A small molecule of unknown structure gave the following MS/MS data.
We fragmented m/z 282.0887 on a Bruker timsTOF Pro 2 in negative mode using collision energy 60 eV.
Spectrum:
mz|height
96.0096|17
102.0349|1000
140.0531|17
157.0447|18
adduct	[M-H]-
neutral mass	283.0957
formula	C15H13N3O3
groups	amide; imide; nitrile; benzene ring
smiles	N#Cc1ccc(C(=O)N(C2CC2)C2CC(=O)NC2=O)cc1
